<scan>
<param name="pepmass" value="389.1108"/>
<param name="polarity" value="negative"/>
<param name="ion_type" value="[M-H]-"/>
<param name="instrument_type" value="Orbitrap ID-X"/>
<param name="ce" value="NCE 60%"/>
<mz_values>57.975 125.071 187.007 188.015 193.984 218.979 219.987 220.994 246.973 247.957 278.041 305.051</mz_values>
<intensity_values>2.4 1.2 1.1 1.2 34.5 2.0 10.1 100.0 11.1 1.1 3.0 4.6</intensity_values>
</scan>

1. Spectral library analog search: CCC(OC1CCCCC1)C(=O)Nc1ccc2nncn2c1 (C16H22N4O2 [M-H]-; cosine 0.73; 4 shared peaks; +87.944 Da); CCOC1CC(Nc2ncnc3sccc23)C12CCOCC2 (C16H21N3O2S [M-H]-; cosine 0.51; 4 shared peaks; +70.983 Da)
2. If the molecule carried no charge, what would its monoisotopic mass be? 390.1184
3. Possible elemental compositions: C18H22N4O2S2 (-0.9 ppm), C10H15F5N8O3 (-1.7 ppm), C14H22ClF3N2O5 (+2.9 ppm), C12H20Cl2N10O (-4.6 ppm); 77 CHNOPSFCl formulas within 5 ppm
4. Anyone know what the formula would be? C18H22N4O2S2
5. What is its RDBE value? 10
6. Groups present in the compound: amide, benzene ring, thiazole
7. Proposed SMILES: CC(C)CC(=O)Nc1nc2cc3sc(NC(=O)CC(C)C)nc3cc2s1
